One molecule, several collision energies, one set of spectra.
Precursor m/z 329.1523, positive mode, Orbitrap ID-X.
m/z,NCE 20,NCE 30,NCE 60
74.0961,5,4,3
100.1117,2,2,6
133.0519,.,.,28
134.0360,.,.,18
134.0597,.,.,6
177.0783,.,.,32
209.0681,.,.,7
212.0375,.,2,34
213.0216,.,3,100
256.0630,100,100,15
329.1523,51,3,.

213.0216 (C9H9O4S+) becomes the base peak at high energy, while 256.0630 (C11H14NO4S+) holds that role at low energy.
- How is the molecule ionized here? [M+H]+
- From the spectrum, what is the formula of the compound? C15H24N2O4S
- Into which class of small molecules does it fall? Benzenoids > Benzene and substituted derivatives > Benzenesulfonyl compounds
- Which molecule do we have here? tiapride
- Which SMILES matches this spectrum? CCN(CC)CCNC(=O)c1cc(S(C)(=O)=O)ccc1OC
